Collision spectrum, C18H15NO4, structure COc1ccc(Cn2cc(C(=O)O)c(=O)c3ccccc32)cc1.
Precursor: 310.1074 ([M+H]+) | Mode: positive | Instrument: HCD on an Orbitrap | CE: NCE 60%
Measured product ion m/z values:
strong (>30%): 121.0647
medium (5-30%): 91.0541
weak (<5%): 95.0489 78.0462
